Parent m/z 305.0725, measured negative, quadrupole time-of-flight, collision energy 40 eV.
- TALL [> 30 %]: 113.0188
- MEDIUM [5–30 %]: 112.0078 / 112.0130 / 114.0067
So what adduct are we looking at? [M-H]-. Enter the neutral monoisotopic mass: 306.0787. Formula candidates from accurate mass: C18H11FN2O2 (-2.2 ppm), C13H14N4O3S (+3.6 ppm), C9H14N4O8 (-4.5 ppm), C11H16FN2O5P (+5.5 ppm), C18H14N2OS (-9.5 ppm); 66 CHNOPSFCl formulas within 10 ppm. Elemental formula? C13H14N4O3S. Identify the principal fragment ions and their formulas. 113.0188 C4H5N2S-. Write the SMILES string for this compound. COc1ncccc1CNC(=O)C(=O)Nc1nc(C)cs1.
